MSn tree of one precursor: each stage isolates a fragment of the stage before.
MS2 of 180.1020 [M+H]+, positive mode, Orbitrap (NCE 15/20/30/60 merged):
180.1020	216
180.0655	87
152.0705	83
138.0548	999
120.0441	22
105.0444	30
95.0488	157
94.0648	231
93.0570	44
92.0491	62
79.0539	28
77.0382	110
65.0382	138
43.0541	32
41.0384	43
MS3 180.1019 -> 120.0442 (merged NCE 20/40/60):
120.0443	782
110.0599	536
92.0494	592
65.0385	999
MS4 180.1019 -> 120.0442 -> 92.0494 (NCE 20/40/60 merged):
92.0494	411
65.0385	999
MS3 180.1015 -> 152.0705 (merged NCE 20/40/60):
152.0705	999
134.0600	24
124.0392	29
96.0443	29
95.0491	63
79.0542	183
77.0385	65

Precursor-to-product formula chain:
C10H14NO2+ -(C3H8O)-> C7H6NO+ -(CO)-> C6H6N+
C10H14NO2+ -(C2H4)-> C8H10NO2+
- Chemical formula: C10H13NO2
- SMILES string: CC(C)Nc1cccc(C(=O)O)c1
- Identified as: 3-[(propan-2-yl)amino]benzoic acid
